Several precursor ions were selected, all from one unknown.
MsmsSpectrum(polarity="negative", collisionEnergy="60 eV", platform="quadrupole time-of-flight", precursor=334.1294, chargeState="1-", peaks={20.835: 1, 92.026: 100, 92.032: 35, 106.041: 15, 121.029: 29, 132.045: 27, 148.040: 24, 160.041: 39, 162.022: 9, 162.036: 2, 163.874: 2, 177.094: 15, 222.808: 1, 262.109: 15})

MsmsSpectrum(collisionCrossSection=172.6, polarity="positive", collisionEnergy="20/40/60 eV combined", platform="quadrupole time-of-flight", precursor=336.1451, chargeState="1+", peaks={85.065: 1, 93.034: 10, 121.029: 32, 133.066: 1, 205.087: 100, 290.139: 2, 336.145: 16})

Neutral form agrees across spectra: 335.1367 from 334.1294 as [M-H]-, 335.1378 from 336.1451 as [M+H]+.
Formula: C17H21NO6
Fragments: from the [M+H]+ precursor, 205.087 C12H13O3+; 121.029 C7H5O2+; 93.034 C6H5O+
Smiles: O=C(O)C1CN(C(=O)c2cccc(OCC3CCCO3)c2)CCO1
